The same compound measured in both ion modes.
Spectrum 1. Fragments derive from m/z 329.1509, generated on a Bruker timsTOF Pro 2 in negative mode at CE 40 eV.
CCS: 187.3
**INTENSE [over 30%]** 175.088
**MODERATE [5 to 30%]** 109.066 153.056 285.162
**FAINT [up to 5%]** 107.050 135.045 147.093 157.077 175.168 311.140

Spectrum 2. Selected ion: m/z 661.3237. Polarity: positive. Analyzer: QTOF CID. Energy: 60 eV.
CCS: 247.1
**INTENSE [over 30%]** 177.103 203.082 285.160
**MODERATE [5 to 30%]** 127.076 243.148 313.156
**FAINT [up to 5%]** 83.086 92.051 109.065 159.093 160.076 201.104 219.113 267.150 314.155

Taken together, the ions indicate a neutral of 330.1582 from 329.1509 as [M-H]-; 330.1582 from 661.3237 as [2M+H]+.
FORMULA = C18H22N2O4
FRAGMENTS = from the [2M+H]+ precursor, 313.156 C18H21N2O3+, 285.160 C17H21N2O2+, 243.148 C15H19N2O+, 203.082 C11H11N2O2+, 177.103 C10H13N2O+
SMILES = O=C(CC1(C(=O)O)CCCC1)Nc1cccc(N2CCCC2=O)c1
